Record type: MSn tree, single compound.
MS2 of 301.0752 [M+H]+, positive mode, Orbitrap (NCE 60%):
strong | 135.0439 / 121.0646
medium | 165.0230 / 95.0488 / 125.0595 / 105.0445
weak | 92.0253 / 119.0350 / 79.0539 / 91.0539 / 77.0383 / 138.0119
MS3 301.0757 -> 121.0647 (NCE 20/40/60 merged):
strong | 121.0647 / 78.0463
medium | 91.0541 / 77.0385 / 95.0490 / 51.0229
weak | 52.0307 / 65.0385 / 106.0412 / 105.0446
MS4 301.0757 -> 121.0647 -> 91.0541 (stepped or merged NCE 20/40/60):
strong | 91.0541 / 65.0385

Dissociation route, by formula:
C14H13N4O2S+ -(C6H4N4OS)-> C8H9O+ -(CH2O)-> C7H7+
Predicted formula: C14H12N4O2S
Give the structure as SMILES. COc1ccc(C(=O)CSc2ncnc3nc[nH]c23)cc1
